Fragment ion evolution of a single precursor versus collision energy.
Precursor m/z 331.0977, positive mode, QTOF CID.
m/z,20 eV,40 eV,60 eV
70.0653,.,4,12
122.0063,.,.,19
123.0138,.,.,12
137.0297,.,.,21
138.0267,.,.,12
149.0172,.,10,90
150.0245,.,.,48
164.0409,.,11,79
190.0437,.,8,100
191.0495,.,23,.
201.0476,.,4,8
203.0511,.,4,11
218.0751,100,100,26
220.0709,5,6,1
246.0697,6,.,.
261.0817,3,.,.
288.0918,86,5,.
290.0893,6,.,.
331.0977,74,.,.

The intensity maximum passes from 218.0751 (C11H12N3S+) at low energy to 190.0437 (C9H8N3S+) at high energy.
adduct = [M+H]+
formula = C14H14N6O2S
smiles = Cc1cc2c(N3CCCC3c3nc(C(N)=O)no3)ncnc2s1
